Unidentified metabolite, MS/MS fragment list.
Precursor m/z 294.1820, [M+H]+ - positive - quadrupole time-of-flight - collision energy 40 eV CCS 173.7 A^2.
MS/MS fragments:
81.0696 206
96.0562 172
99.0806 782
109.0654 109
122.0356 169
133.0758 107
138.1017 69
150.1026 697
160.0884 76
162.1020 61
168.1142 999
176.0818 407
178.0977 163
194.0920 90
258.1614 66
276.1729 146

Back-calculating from [M+H]+, 294.1820 - 1.0073 yields a neutral mass of 293.1747 Da.
Taking C15H23N3O3 from the 14 candidates at 10 ppm (+2.7 ppm error, RDBE 6).
MS2 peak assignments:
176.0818 C9H10N3O+, loss of C6H14O2
168.1142 C8H14N3O+, loss of C7H10O2
150.1026 C8H12N3+, loss of C7H12O3
99.0806 C6H11O+, loss of C9H13N3O2
81.0696 C6H9+, loss of C9H15N3O3
Spectrum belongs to 3,5-dimethyl-N-[5-(oxan-3-yl)-1H-pyrazol-3-yl]oxolane-2-carboxamide (C15H23N3O3); structure given as CC1CC(C)C(C(=O)Nc2cc(C3CCCOC3)[nH]n2)O1.
